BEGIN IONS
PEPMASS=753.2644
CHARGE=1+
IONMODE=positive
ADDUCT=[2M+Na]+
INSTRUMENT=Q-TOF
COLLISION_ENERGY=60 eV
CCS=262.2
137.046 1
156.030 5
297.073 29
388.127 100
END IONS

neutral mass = 365.1376
formula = C20H19N3O4
precursor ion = C40H38N6NaO8+
fragments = 388.127 C20H19N3NaO4+
